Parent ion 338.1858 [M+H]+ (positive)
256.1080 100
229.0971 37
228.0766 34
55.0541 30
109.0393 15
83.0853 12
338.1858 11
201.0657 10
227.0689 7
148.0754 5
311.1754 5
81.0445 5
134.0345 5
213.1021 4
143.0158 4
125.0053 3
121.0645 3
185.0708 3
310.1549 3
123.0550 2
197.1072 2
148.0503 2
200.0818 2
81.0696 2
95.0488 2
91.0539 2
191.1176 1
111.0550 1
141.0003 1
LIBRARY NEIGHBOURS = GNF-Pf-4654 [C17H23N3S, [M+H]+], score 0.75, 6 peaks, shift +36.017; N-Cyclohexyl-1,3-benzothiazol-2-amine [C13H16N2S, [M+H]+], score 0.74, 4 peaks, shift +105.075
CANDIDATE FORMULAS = C15H24ClN7 (+1.0 ppm), C20H23N3O2 (-1.5 ppm), C15H26F3N3S (-4.2 ppm), C17H24FN3O3 (-4.9 ppm); 15 CHNOPSFCl formulas within 5 ppm
FORMULA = C20H23N3O2
SMILES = C1CCC(Cn2ccn3nc(-c4ccc(OCC)cc4)cc3c2=O)C1
INSTRUMENT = Orbitrap ID-X
COLLISION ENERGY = NCE 45%
